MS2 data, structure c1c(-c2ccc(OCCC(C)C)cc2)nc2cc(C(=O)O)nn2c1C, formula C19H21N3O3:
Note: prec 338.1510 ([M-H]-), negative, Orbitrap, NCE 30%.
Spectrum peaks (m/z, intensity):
strong (>30%): 165.0911 172.0508
medium (5-30%): 132.0561 [C7H6N3-] 280.1449 [C17H18N3O-] 338.1501 [C19H20N3O3-]
